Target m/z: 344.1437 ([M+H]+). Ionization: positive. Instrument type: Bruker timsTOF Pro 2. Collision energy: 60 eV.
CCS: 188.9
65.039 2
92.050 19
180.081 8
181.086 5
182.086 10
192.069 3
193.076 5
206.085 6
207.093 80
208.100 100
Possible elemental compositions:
C18H18F5N (+1.4 ppm), C18H21N3O2S (+2.8 ppm), C12H23F2N3O4S (-3.8 ppm), C15H25ClF3NS (+4.6 ppm), C13H19F2N7S (-7.7 ppm); 61 CHNOPSFCl formulas within 10 ppm
Provide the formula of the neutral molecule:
C18H21N3O2S
What's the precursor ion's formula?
C18H22N3O2S+
Annotate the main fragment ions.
208.100 C14H12N2+, 207.093 C14H11N2+, 206.085 C14H10N2+, 193.076 C13H9N2+, 192.069 C13H8N2+
Count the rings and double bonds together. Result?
10
List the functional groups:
sulfonamide, benzene ring, pyridine, imidazole
Translate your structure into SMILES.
CCN(CC)S(=O)(=O)c1ccc(-c2cn3cc(C)ccc3n2)cc1
Compound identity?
N,N-diethyl-4-{6-methylimidazo[1,2-a]pyridin-2-yl}benzene-1-sulfonamide
